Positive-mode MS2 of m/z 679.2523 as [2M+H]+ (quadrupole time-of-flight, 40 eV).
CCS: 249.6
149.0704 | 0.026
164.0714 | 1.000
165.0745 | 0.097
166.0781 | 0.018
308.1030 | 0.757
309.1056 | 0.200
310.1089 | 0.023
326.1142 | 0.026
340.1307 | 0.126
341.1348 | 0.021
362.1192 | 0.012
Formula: C18H17N3O4
Fragments: 340.1307 C18H18N3O4+; 308.1030 C17H14N3O3+; 164.0714 C9H10NO2+
Smiles: COC(=O)c1cccc(NCC(=O)N2CC(=O)Nc3ccccc32)c1
Name: methyl 3-{[2-oxo-2-(3-oxo-1,2,3,4-tetrahydroquinoxalin-1-yl)ethyl]amino}benzoate
